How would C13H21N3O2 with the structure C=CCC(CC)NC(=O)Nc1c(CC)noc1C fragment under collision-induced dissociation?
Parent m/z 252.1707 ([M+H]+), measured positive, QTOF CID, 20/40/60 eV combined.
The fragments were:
MINOR (<5%) at m/z 83.086 [C6H11+], 100.112 [C6H14N+], 110.060 [C6H8NO+], 155.082 [C7H11N2O2+], 170.092 [C7H12N3O2+].
MODERATE (5-30%) at m/z 72.044, 210.125 [C10H16N3O2+].
MAJOR (>30%) at m/z 113.071 [C5H9N2O+], 252.171 [C13H22N3O2+].
